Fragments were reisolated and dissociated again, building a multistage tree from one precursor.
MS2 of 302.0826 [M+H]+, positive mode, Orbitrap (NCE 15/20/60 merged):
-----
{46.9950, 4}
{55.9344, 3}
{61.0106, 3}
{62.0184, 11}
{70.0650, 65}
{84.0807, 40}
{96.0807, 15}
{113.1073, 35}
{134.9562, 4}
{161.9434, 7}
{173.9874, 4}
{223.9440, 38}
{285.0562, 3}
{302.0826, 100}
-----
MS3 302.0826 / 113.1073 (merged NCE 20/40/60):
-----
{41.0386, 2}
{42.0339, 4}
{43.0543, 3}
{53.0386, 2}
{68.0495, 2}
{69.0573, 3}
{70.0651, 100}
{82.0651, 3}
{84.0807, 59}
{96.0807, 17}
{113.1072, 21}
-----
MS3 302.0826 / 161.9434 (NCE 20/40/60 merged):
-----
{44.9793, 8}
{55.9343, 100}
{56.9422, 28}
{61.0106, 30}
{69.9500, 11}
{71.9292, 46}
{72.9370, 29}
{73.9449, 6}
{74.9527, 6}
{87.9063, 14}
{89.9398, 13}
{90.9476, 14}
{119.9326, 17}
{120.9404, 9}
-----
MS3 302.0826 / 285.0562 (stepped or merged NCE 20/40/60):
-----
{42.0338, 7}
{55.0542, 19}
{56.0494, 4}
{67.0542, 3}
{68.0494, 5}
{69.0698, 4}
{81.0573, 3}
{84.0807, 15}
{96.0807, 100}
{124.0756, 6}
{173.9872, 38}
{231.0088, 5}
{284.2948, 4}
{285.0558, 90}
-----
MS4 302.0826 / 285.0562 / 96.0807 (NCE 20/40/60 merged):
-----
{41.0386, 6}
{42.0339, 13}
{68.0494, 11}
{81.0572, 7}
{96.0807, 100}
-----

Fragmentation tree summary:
C13H18Cl2N3O+, minus C7H5Cl2NO gives C6H13N2+
C13H18Cl2N3O+, minus H3N gives C13H15Cl2N2O+, minus C7H5Cl2NO gives C6H10N+
1. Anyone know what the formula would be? C13H17Cl2N3O
2. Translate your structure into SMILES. NCC1CCN(CC(=O)Nc2cc(Cl)ccc2Cl)C1
